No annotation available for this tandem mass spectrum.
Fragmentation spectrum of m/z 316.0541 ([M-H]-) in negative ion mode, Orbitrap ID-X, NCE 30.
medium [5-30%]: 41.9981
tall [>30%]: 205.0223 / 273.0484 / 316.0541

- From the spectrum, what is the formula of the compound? C12H10F3N3O4
- Common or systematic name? nilutamide
- In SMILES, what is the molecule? O=[N+]([O-])c1ccc(N2C(=O)NC(C)(C)C2=O)cc1C(F)(F)F
